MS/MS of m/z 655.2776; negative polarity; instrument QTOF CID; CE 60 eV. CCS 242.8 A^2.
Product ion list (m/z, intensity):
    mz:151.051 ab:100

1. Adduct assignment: [2M-H]-
2. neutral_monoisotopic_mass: 328.1423
3. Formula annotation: C18H20N2O4
4. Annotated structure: CCC(CNC(=O)c1ccn(C)c(=O)c1)(C(=O)O)c1ccccc1
5. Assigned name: 2-{[(1-methyl-2-oxo-1,2-dihydropyridin-4-yl)formamido]methyl}-2-phenylbutanoic acid
